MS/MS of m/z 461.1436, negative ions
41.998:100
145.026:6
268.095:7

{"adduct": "[M+HCOO]-", "neutral_mass": "416.1460", "formula": "C21H19F3N4O2", "fragments": "41.998 CNO-", "smiles": "O=C(NC1(c2nc(-c3ccncc3)no2)CCCCC1)c1ccc(C(F)(F)F)cc1", "instrument": "Orbitrap ID-X", "collision_energy": "60% (normalized)"}
